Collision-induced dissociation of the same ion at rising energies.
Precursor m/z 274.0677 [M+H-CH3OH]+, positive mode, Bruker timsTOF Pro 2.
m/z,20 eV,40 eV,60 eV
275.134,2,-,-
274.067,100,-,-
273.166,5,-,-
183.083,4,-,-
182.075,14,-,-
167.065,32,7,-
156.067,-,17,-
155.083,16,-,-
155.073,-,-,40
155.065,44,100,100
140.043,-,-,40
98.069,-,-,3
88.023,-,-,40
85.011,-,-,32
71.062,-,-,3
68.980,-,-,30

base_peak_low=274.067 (C10H16N3O2S2+); base_peak_high=155.065 (C7H11N2S+)
formula: C11H19N3O3S2
name: 5-(2-methoxyethanesulfonyl)-N,N-dimethyl-4H,5H,6H,7H-[1,3]thiazolo[5,4-c]pyridin-2-amine
smiles: COCCS(=O)(=O)N1CCc2nc(N(C)C)sc2C1
